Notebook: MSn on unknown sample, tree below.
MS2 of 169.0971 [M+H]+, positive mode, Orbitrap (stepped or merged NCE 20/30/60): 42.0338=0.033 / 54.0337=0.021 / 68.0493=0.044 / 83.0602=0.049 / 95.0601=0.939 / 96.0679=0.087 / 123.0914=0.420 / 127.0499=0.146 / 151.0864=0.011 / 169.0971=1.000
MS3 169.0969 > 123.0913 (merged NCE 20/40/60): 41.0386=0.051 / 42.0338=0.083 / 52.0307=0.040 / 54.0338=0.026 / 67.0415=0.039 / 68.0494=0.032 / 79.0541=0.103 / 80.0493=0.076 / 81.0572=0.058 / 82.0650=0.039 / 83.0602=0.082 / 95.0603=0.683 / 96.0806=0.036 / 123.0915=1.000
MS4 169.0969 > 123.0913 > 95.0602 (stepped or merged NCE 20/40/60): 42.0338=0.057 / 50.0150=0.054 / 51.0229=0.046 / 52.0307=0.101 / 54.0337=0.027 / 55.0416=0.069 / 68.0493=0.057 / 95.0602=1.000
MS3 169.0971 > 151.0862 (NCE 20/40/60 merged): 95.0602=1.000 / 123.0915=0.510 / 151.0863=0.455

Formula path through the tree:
C8H13N2O2+ -(CH2O2)-> C7H11N2+ -(C2H4)-> C5H7N2+
C8H13N2O2+ -(H2O)-> C8H11N2O+
Formula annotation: C8H12N2O2. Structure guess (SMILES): CC(Cc1ccnn1C)C(=O)O.
